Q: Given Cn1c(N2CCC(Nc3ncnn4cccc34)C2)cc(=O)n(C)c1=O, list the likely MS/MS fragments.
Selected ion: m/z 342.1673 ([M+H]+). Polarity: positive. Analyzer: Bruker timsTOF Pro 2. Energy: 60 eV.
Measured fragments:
strong [30-100%] | 159.0674 [C8H7N4+], 132.0566 [C7H6N3+]
medium [5-30%] | 187.0994 [C10H11N4+], 118.0414 [C6H4N3+], 105.0455, 82.0294, 78.0342
weak [0-5%] | 230.1049, 173.0826 [C9H9N4+], 172.0757, 171.0668 [C9H7N4+], 158.0713 [C9H8N3+], 158.0601, 119.0489, 94.0658, 93.0453 [C5H5N2+], 91.0302 [C5H3N2+], 69.0454
